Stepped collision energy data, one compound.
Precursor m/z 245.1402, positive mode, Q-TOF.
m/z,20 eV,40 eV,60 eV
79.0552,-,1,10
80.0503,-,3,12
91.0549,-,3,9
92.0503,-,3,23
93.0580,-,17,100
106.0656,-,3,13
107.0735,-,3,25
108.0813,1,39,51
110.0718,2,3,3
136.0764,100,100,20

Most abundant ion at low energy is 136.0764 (C8H10NO+); at high energy it is 93.0580 (C6H7N+).
ADDUCT	[M+H]+
FRAGMENTS	136.0764 C8H10NO+, 108.0813 C7H10N+, 107.0735 C7H9N+, 106.0656 C7H8N+, 93.0580 C6H7N+, 92.0503 C6H6N+, 80.0503 C5H6N+
FORMULA	C13H16N4O
SMILES	Cc1ccnc(NCc2c(C)cc(C)[nH]c2=O)n1
